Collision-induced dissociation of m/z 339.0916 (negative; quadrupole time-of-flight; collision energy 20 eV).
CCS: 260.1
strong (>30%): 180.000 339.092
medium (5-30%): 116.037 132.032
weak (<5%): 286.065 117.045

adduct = [M-H]-
formula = C17H16N4O2S
smiles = c12ncccc1c(S(=O)(=O)N(CCC#N)c1cccc(C)c1)c[nH]2
